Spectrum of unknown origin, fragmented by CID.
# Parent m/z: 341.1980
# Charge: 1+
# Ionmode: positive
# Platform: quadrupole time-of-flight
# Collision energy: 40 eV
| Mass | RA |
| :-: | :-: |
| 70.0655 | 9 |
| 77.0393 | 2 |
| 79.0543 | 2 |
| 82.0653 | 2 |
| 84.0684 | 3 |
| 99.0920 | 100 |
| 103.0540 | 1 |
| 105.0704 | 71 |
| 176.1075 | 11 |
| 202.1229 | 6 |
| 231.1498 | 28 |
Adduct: [M+H]+
Formula: C19H24N4O2
Smiles: c1ccc(C)c(CC(=O)N2CCN(Cc3nc(C4CC4)no3)CC2)c1
